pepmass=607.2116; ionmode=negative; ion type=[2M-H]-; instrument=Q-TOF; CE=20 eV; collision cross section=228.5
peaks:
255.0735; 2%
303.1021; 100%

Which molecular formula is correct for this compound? C12H20N2O5S. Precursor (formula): C24H39N4O10S2-. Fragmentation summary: 303.1021 C12H19N2O5S-.
